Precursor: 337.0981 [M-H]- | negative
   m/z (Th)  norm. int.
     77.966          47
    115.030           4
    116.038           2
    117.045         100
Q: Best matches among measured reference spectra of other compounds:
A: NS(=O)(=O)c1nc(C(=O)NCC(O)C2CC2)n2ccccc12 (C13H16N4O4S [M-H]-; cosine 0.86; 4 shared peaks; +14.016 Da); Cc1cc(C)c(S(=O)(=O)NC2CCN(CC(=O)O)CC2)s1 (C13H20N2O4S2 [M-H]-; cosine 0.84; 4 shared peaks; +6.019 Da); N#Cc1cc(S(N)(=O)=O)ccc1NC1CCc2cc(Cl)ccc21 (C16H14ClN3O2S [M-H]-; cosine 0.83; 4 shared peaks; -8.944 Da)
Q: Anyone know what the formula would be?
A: C14H18N4O4S
Q: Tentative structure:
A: C1CC(C)(CNC(=O)c2nc(S(N)(=O)=O)c3ccccn23)CO1
Q: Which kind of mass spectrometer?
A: Bruker timsTOF Pro 2
Q: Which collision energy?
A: 60 eV
Q: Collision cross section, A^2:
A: 187.2
